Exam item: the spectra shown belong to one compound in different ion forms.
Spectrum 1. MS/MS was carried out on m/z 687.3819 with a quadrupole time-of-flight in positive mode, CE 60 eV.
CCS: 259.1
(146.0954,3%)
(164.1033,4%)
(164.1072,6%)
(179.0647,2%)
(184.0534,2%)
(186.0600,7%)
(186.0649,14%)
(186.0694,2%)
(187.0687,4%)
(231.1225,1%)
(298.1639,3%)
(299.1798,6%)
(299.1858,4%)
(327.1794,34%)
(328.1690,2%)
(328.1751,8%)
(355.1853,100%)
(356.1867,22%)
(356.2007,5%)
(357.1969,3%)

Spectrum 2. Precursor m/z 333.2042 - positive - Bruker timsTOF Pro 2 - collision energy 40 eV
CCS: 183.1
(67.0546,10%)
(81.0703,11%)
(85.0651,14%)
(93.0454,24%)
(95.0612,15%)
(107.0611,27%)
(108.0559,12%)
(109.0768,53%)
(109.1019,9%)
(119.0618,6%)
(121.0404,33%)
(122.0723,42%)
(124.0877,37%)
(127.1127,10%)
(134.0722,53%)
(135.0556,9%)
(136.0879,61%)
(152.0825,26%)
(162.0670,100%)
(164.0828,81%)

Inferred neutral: 332.1963 from 687.3819 as [2M+Na]+; 332.1969 from 333.2042 as [M+H]+
Predicted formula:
C16H24N6O2
Assign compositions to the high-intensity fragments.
from the [M+H]+ precursor, 127.1127 C8H15O+; 109.1019 C8H13+; 85.0651 C5H9O+; 81.0703 C6H9+; 67.0546 C5H7+
Predicted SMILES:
Cc1c(C(=O)N2CCCC2(C)CCCO)nnn1-c1ccn(C)n1
